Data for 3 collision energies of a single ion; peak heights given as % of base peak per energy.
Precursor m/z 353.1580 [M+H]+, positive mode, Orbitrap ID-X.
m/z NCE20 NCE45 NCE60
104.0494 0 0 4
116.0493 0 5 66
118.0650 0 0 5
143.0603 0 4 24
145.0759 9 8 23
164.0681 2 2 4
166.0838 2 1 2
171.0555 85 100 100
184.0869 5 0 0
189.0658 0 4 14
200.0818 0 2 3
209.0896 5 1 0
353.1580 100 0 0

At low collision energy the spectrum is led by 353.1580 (C17H20F3N4O+); at high energy, 171.0555 (C10H7N2O+) takes over.
Formula	C17H19F3N4O
Smiles	c1cccc(-n2cncc2C(=O)NCC2CCN(CC(F)(F)F)C2)c1
